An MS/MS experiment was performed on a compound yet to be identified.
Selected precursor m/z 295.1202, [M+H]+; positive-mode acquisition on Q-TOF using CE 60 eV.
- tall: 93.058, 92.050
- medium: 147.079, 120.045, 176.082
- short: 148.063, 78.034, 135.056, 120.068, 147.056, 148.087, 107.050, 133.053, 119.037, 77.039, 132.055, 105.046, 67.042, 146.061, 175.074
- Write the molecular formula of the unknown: C16H14N4O2
- Key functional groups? ester; benzene ring; pyridine
- Inferred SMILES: Cc1ncccc1C(=O)Oc1ccc(-c2ncn(C)n2)cc1
- Substance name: 4-(1-methyl-1H-1,2,4-triazol-3-yl)phenyl 2-methylpyridine-3-carboxylate
